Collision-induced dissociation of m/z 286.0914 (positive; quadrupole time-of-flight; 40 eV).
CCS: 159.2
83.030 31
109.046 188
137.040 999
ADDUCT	[M+H]+
FORMULA	C13H16FNO3S
PRECURSOR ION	C13H17FNO3S+
FRAGMENTS	137.040 C8H6FO+, 109.046 C7H6F+
GROUPS	amide; sulfone; benzene ring; aryl fluoride
SMILES	Cc1ccc(C(=O)NCC2CCCS2(=O)=O)c(F)c1
